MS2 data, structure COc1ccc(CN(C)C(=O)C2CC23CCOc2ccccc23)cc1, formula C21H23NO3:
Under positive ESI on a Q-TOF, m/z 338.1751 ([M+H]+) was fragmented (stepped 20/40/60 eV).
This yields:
strong (>30%): 121.0656 [C8H9O+]
medium (5-30%): 77.0389 [C6H5+] 91.0550 [C7H7+] 187.0759 [C12H11O2+]
weak (<5%): 78.0467 [C6H6+] 159.0811 [C11H11O+] 338.1756 [C21H24NO3+]
